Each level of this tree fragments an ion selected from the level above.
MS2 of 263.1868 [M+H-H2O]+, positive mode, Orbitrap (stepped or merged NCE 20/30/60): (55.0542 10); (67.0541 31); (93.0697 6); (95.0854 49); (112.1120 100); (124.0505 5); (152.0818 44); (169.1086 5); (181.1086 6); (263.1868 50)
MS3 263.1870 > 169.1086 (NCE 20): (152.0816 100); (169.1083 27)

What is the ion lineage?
C14H23N4O+ -(C7H10)-> C7H13N4O+
- What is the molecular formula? C14H24N4O2
- Structure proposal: CCc1nn(C)cc1NC(=O)NCC1(O)CCCCC1
